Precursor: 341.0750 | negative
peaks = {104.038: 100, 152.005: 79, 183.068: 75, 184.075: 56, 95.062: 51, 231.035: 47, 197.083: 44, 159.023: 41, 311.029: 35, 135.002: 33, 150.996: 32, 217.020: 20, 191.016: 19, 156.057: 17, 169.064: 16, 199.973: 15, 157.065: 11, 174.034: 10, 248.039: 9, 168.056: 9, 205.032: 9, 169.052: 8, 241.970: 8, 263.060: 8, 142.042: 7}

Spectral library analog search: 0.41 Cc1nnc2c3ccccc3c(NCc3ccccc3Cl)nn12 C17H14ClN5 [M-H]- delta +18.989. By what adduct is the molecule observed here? [M-H]-. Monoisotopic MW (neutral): 342.0820. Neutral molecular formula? C13H18N4O3S2. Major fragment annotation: 311.029 C11H11N4O3S2-; 159.023 C5H7N2O2S-; 95.062 C5H7N2-. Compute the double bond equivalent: 7. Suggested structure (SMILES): Cc1nc(S(=O)(=O)Nc2cccc(N=S(C)(C)=O)c2)cn1C. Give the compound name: N-(3-{[dimethyl(oxo)-lambda6-sulfanylidene]amino}phenyl)-1,2-dimethyl-1H-imidazole-4-sulfonamide. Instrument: Bruker timsTOF Pro 2. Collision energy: 60 eV. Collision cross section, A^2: 179.5.
